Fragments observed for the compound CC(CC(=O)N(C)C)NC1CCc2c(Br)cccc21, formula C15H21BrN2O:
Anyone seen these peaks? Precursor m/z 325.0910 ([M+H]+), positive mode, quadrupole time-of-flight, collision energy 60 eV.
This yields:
72.0445;75  88.0758;122  115.0546;391  116.0625;999
